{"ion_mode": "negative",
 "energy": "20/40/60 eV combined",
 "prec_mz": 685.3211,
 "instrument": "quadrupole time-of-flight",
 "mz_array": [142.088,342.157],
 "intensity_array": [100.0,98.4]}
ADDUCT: [2M-H]-
FORMULA: C17H21N5O3
FRAGMENTS: 342.157 C17H20N5O3-, 142.088 C7H12NO2-
NAME: 4-[({1-[(pyridin-3-yl)methyl]-1H-pyrazol-4-yl}carbamoyl)amino]cyclohexane-1-carboxylic acid
SMILES: O=C(Nc1cnn(Cc2cccnc2)c1)NC1CCC(C(=O)O)CC1
